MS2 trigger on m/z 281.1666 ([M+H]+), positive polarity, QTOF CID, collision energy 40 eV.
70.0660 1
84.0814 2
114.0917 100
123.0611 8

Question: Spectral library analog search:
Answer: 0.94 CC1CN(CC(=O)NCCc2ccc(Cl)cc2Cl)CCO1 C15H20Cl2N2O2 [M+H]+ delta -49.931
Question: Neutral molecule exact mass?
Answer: 280.1587
Question: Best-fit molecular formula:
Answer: C15H21FN2O2
Question: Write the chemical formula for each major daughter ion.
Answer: 123.0611 C8H8F+; 114.0917 C6H12NO+
Question: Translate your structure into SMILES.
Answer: Cc1cc(CNC(=O)C(C)N2CCOCC2)ccc1F
